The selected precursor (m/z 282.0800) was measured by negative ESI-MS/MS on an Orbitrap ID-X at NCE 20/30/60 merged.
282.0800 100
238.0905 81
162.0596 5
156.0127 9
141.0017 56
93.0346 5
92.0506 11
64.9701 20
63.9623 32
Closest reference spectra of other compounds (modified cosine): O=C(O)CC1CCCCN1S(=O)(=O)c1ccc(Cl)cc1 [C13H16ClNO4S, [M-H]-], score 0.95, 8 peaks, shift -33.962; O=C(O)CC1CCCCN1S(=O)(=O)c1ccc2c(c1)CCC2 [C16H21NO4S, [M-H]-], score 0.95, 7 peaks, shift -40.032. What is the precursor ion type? [M-H]-. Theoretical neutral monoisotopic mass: 283.0878. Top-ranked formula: C13H17NO4S. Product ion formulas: 238.0905 C12H16NO2S-; 162.0596 C6H12NO2S-; 156.0127 C6H6NO2S-; 141.0017 C6H5O2S-; 93.0346 C6H5O-; 64.9701 HO2S-; 63.9623 O2S-. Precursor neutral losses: CO2 (carbon dioxide) to 238.0905. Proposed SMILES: O=C(O)CC1CCCN(S(=O)(=O)c2ccccc2)C1.
